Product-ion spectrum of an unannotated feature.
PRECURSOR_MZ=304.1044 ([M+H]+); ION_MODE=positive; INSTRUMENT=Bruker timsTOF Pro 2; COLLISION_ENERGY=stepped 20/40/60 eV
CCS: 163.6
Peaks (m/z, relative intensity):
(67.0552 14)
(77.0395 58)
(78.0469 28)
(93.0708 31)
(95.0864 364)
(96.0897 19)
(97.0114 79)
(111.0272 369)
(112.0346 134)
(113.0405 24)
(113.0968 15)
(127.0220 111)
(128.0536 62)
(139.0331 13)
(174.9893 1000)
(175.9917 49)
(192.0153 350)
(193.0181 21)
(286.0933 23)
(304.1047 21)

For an [M+H]+ ion, the uncharged species has mass 304.1044 - 1.0073 = 303.0971 Da.
We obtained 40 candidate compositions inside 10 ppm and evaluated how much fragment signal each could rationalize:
C13H13N5O4 +1.2 ppm, 87%
C11H15F2N5OS +1.9 ppm, 98%
C10H14FN5O5 -2.6 ppm, 79%
C13H21NO3S2 +2.8 ppm, 95%
C14H14FN5S +5.7 ppm, 91%
Tie-break: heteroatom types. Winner C13H21NO3S2 (+2.8 ppm, RDBE 4); runner-up C11H15F2N5OS needs more element kinds.
Fragment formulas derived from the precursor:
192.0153 C6H10NO2S2+, loss of C7H12O
174.9893 C6H7O2S2+, loss of C7H15NO
128.0536 C6H10NS+, loss of C7H12O3S
112.0346 C6H8S+, loss of C7H14NO3S
111.0272 C6H7S+, loss of C7H15NO3S
97.0114 C5H5S+, loss of C8H17NO3S
95.0864 C7H11+, loss of C6H11NO3S2
Verdict: N-[2-(hydroxymethyl)cyclohexyl]-2,5-dimethylthiophene-3-sulfonamide, formula C13H21NO3S2, SMILES Cc1cc(S(=O)(=O)NC2CCCCC2CO)c(C)s1.
